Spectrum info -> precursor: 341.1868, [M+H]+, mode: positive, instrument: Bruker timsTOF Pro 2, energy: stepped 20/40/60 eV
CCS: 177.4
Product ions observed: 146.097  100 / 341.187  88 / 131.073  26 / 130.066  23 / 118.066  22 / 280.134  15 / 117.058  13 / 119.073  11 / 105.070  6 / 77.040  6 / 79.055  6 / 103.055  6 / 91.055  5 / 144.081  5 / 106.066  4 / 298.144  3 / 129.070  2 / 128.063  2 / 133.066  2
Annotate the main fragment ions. 146.097 C10H12N+; 131.073 C9H9N+; 130.066 C9H8N+
Class-specific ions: 91.055 = benzyl/tropylium; 77.040 = phenyl
Proposed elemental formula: C20H24N2O3
Functional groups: amide; alcohol; aniline nitrogen; benzene ring
Best-matching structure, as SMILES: O=C(Cc1ccc(OCCN2CCc3ccccc32)cc1)NCCO
Name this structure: 2-{4-[2-(2,3-dihydro-1H-indol-1-yl)ethoxy]phenyl}-N-(2-hydroxyethyl)acetamide
